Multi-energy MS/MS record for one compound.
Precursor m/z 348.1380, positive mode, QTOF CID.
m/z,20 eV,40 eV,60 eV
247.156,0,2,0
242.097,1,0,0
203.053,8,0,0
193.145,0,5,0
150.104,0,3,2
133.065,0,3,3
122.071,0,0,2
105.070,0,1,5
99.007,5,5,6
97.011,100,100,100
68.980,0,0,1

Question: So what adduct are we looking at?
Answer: [M+H]+
Question: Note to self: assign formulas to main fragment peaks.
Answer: 97.011 C5H5S+
Question: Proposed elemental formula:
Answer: C17H21N3O3S
Question: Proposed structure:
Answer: N(C(N)=O)C(=O)C(C)N(C)Cc1ccc(OCc2cccs2)cc1
